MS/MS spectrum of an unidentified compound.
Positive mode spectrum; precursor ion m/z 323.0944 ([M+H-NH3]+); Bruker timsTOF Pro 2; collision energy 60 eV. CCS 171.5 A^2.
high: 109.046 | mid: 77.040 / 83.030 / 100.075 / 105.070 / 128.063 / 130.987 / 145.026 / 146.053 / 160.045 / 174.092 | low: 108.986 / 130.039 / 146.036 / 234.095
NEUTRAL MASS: 339.1132
PRECURSOR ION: C17H12FN4O2+
FRAGMENTS: 130.039 C7H4N3+; 109.046 C7H6F+; 105.070 C8H9+
DIAGNOSTIC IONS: 109.046 = fluorobenzyl
FORMULA: C17H14FN5O2
RDBE: 13
GROUPS: amide, benzene ring, pyrazole, pyrimidine, aryl fluoride
SMILES: NC(=O)c1cnn2c(C(=O)N3CCC3c3ccccc3F)ccnc12
